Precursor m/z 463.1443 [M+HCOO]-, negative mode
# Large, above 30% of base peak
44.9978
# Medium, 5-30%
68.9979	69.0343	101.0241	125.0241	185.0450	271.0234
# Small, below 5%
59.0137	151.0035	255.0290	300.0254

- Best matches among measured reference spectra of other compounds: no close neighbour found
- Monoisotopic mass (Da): 418.1475
- Which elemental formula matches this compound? C18H26O11
- Which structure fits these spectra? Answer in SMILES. CC=C1C(OC2OC(CO)C(O)C(O)C2O)OC=C(C(=O)OC)C1CC(=O)OC
- Annotated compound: oleoside dimethyl ester
- Taxa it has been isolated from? Fraxinus excelsior, Ligustrum lucidum, Olea europaea, among others
- Instrument: Orbitrap ID-X
- CE: NCE 60%
